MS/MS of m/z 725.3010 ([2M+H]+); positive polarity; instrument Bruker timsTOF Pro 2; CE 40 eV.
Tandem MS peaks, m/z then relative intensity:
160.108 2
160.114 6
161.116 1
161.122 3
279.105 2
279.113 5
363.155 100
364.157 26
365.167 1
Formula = C17H17F3N6
Smiles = CN1CCC(Nc2cc(C(F)(F)F)nc3ncnn23)C1c1ccccc1
Name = 1-methyl-2-phenyl-N-[5-(trifluoromethyl)-[1,2,4]triazolo[1,5-a]pyrimidin-7-yl]pyrrolidin-3-amine
